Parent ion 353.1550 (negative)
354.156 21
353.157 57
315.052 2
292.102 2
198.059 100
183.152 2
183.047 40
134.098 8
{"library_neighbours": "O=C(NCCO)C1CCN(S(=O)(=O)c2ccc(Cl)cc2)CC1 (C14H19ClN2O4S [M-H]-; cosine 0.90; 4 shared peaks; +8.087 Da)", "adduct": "[M-H]-", "candidate_formulas": "C14H27FN2O5S (-0.5 ppm), C10H23F5N6S (-0.7 ppm), C17H26N2O4S (+2.7 ppm), C20H23ClN4 (+3.3 ppm), C16H25F3O5 (-8.8 ppm); 62 CHNOPSFCl formulas within 10 ppm", "formula": "C17H26N2O4S", "groups": "amide, alcohol, sulfonamide, benzene ring, piperidine", "smiles": "CC(C)c1ccc(S(=O)(=O)N2CCC(C(=O)NCCO)CC2)cc1", "instrument": "Bruker timsTOF Pro 2", "collision_energy": "20/40/60 eV combined", "ccs": "182.5"}
